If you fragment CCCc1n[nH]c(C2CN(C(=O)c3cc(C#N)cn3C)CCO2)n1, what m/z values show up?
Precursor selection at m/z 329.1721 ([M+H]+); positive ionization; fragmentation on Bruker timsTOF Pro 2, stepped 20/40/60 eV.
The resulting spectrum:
high: m/z 133.040 329.173
mid: m/z 223.120 105.045 78.034 258.135 176.082 154.098 240.125
low: m/z 177.071 218.093 242.141 256.119 72.045 152.082 132.056
Ion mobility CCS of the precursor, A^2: 182.5
